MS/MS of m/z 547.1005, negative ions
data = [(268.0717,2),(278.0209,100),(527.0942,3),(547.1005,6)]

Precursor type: [M-H]-
Formula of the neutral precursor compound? C23H16F8N4O3
State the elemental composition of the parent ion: C23H15F8N4O3-
Annotate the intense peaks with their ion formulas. 278.0209 C9H4F8N-
How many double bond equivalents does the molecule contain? 14
What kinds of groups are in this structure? amide; urea; benzene ring; pyridine; trifluoromethyl; aryl fluoride
SMILES: CNC(=O)c1cc(Oc2ccc(NC(=O)Nc3cc(C(F)(C(F)(F)F)C(F)(F)F)ccc3F)cc2)ccn1
Compound: APS6-45
Instrument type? Orbitrap ID-X
CE: 15% (normalized)
